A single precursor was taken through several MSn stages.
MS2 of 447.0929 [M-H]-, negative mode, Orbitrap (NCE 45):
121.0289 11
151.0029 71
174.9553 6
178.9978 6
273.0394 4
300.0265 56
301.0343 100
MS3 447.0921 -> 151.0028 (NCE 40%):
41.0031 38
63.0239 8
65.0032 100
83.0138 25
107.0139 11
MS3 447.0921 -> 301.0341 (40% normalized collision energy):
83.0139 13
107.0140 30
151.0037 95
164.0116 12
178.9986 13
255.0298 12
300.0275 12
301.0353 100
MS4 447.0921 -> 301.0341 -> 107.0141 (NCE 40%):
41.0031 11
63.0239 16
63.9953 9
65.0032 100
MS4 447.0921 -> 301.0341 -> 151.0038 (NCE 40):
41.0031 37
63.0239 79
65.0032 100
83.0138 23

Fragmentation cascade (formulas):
C21H19O11- -(C6H10O4)-> C15H9O7- -(C9H6O5)-> C6H3O2-
FORMULA	C21H20O11
NP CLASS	Shikimates and Phenylpropanoids > Flavonoids > Flavonols
NAME	Vincetoxicoside B
SMILES	CC1OC(Oc2cc(O)c3c(=O)c(O)c(-c4ccc(O)c(O)c4)oc3c2)C(O)C(O)C1O
REPORTED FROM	Hypericum japonicum, Arabidopsis thaliana
